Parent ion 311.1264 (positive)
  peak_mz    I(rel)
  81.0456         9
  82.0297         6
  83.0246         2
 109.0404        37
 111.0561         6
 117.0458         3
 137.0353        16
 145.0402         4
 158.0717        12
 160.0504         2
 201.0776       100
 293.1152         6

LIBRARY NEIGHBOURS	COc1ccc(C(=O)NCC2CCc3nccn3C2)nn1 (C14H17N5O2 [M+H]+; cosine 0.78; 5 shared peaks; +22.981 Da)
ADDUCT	[M+H]+
FORMULA	C15H14N6O2
PRECURSOR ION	C15H15N6O2+
SMILES	COc1ccc(C(=O)Nc2cccc(-c3n[nH]c(C)n3)c2)nn1
INSTRUMENT	Bruker timsTOF Pro 2
COLLISION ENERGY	40 eV
CCS	181.9
